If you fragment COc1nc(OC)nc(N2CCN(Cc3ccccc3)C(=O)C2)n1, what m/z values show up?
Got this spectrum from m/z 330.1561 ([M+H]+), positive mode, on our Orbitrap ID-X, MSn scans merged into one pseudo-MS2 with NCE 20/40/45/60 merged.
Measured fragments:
DOMINANT [> 30 %]:
65.0385,91.0541 [C7H7+],105.0698 [C8H9+],202.1338,330.1560 [C16H20N5O3+]
INTERMEDIATE [5–30 %]:
51.0229,69.0446 [C3H5N2+],77.0385 [C6H5+],79.0541 [C6H7+],169.0719 [C6H9N4O2+]
MINOR [≤ 5 %]:
41.0386 [C3H5+],63.0228,95.0490,103.0541 [C8H7+],183.0878 [C7H11N4O2+],230.1289
